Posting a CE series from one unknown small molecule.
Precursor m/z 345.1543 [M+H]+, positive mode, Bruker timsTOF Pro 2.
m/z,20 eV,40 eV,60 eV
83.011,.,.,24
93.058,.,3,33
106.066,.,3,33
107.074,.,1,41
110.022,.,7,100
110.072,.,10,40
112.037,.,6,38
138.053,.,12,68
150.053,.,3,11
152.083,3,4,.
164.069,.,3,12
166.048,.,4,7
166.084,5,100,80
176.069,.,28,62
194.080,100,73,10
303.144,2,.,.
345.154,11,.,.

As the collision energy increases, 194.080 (C8H11F3NO+) gives way to 110.022 (C3H3F3N+) as the dominant ion.
- Note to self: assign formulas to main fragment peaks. 194.080 C8H11F3NO+, 176.069 C8H9F3N+, 166.084 C7H11F3N+, 164.069 C7H9F3N+, 150.053 C6H7F3N+, 138.053 C5H7F3N+, 112.037 C3H5F3N+, 110.022 C3H3F3N+
- Anyone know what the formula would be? C15H19F3N4O2
- Give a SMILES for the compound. CC(=O)Nc1cccnc1NC(=O)C1CCN(CC(F)(F)F)CC1
